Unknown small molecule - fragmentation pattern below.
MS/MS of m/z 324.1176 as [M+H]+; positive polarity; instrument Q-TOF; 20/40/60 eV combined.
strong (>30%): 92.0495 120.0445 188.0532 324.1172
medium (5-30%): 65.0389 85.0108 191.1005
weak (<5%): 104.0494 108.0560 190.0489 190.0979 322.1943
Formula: C18H17N3OS
Smiles: Cc1ncccc1C(=O)NCCc1csc(-c2ccccc2)n1
Name: 2-methyl-N-[2-(2-phenyl-1,3-thiazol-4-yl)ethyl]pyridine-3-carboxamide
